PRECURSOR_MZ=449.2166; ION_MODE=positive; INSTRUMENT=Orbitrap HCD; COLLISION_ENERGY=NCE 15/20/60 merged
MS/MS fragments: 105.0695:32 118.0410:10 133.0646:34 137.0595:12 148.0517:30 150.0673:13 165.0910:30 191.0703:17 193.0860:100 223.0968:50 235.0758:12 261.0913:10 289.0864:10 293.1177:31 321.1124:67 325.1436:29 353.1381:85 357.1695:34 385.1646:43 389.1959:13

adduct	[M+H]+
fragments	353.1381 C21H21O5+, 321.1124 C20H17O4+, 193.0860 C11H13O3+
formula	C24H32O8
rdbe	9
class	Organooxygen compounds
groups	ketone; methoxy
smiles	COC12C=C(C=CC)C(C3C(OC)(OC)C(=O)C(OC)=CC31CC=C)C(OC)(OC)C2=O
name	Isoasatone A
